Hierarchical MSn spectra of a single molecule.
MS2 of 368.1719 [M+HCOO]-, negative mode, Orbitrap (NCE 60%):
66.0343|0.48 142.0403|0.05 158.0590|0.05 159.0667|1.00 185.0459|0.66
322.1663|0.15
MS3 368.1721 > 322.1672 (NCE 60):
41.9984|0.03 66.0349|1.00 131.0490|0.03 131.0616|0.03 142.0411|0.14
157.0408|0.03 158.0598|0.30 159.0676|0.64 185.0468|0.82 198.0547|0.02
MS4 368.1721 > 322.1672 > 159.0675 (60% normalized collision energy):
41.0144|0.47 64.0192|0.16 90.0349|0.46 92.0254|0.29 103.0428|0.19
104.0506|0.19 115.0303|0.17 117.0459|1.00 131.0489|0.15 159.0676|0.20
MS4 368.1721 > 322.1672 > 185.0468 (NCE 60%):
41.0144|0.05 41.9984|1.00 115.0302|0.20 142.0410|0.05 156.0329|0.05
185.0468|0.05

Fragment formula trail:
C19H22N5O3- -(CH2O2)-> C18H20N5O- -(C10H13NO)-> C8H7N4-
C19H22N5O3- -(CH2O2)-> C18H20N5O- -(C9H15N)-> C9H5N4O-
Question: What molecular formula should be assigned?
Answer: C18H21N5O
Question: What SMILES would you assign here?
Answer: CC(C)CC(C(=O)Nc1cccc(-c2ncn[nH]2)c1)n1cccc1
